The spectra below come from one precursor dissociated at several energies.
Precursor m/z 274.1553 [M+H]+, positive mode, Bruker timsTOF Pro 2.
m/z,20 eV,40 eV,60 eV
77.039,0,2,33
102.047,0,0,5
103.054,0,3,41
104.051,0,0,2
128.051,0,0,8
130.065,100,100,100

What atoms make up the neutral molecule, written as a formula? C15H19N3O2
Structure, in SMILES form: CC1OCCN(Cc2cccc3cc[nH]c23)C1C(N)=O
